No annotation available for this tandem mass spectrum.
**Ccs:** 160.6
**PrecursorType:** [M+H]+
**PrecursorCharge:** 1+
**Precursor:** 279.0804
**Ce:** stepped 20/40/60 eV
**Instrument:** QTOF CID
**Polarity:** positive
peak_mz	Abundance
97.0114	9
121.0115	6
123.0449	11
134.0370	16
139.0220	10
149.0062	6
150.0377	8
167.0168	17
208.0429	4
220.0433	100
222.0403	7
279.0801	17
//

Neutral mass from [M+H]+: 279.0804 - 1.0073 = 278.0731 Da.
The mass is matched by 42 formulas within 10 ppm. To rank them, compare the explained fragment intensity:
C13H14N2O3S +2.2 ppm, 97%
C7H15N6O2PS +5.9 ppm, 97%
C8H15ClN6OS +5.3 ppm, 94%
C10H15FN2O4S -1.9 ppm, 91%
C10H12F2N2O5 +6.1 ppm, 68%
Parsimony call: C13H14N2O3S (+2.2 ppm, RDBE 8) beats C7H15N6O2PS, which covers the fragments equally but needs more heteroatom kinds.
MS2 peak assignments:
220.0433 C11H10NO2S+, loss of C2H5NO
208.0429 C10H10NO2S+, loss of C3H5NO
150.0377 C8H8NS+, loss of C5H7NO3
97.0114 C5H5S+, loss of C8H10N2O3
Rough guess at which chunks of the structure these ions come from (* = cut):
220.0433 *CCc1nc(-c2ccc(O)cc2O)cs1
208.0429 *Cc1nc(-c2ccc(O)cc2O)cs1
Best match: CC(=O)NCCc1nc(-c2ccc(O)cc2O)cs1 [C13H14N2O3S]
